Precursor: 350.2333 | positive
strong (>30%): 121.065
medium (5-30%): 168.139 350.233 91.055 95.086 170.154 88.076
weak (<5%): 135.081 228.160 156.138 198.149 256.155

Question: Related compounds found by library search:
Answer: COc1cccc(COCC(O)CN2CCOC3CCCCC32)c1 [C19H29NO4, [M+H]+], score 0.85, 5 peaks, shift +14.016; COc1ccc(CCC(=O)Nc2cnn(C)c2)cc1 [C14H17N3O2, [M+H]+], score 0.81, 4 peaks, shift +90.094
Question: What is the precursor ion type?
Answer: [M+H]+
Question: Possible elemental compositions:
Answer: C20H31NO4 (+2.0 ppm), C18H33F2NOS (+2.7 ppm), C18H28FN5O (-5.1 ppm), C15H29F2N5O2 (-8.3 ppm); 18 CHNOPSFCl formulas within 10 ppm
Question: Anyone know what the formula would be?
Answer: C20H31NO4
Question: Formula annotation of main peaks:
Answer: 228.160 C12H22NO3+, 170.154 C10H20NO+, 168.139 C10H18NO+, 135.081 C9H11O+, 121.065 C8H9O+, 95.086 C7H11+, 91.055 C7H7+, 88.076 C4H10NO+
Question: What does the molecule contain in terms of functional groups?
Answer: alcohol; methoxy; tertiary amine; benzene ring; morpholine
Question: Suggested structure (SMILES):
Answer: COc1cccc(COCC(O)CN2CCOC3(CCCCC3)C2)c1
Question: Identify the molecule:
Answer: 1-[(3-methoxyphenyl)methoxy]-3-{1-oxa-4-azaspiro[5.5]undecan-4-yl}propan-2-ol
Question: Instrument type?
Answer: Bruker timsTOF Pro 2
Question: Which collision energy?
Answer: 40 eV
Question: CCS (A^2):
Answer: 179.7
